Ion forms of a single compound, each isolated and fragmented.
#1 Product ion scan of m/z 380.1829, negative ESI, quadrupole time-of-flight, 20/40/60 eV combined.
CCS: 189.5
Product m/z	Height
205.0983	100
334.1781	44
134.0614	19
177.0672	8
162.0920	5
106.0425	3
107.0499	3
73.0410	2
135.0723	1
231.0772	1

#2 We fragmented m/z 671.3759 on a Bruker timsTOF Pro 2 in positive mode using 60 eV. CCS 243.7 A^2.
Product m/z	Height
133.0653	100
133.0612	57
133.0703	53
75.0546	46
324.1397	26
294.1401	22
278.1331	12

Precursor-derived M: 335.1847 from 380.1829 as [M+HCOO]-; 335.1843 from 671.3759 as [2M+H]+.
FORMULA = C17H25N3O4
FRAGMENTS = from the [M+HCOO]- precursor, 334.1781 C17H24N3O4-, 205.0983 C11H13N2O2-, 177.0672 C9H9N2O2-, 162.0920 C10H12NO-, 134.0614 C8H8NO-
SMILES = CCC(COC)NC(=O)NCC(=O)NC1CCOc2ccccc21
